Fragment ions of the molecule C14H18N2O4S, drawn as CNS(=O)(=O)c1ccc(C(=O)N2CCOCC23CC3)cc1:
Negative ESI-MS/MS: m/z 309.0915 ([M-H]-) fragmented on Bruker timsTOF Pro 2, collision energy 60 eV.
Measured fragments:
ProductMz I         assignment
=============================
84.0464   13        C4H6NO-
92.0278   17        C6H4O-
93.9976   12        CH4NO2S-
102.0350  22        C7H4N-
104.0509  57        C7H6N-
105.0587  64        C7H7N-
106.0665  34        C7H8N-
116.0380  8
118.0283  8         C7H4NO-
119.0376  18        C7H5NO-
131.0610  100
134.0618  9         C8H8NO-
143.0619  18
145.0768  35
169.0198  11        C7H7NO2S-
171.0562  7
